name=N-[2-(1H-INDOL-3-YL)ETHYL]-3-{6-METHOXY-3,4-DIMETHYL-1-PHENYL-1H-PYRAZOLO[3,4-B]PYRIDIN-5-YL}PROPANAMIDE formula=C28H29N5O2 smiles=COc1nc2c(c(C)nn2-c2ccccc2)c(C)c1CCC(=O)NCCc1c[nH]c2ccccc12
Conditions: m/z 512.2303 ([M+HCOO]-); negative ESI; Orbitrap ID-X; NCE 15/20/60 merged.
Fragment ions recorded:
291.125:1.00 <C17H15N4O->, 466.225:0.24 <C28H28N5O2->, 434.198:0.22 <C27H24N5O->, 289.110:0.07 <C17H13N4O->, 44.998:0.05
